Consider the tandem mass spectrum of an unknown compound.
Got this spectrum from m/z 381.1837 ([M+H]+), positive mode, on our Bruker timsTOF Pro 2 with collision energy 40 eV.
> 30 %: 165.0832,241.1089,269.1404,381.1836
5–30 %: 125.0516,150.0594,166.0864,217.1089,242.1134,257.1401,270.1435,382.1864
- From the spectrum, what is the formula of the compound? C20H21FN6O
- Putative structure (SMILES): CCc1cc(=O)[nH]c(-c2ccc(NC3CCN(c4ncccc4F)C3)nc2)n1
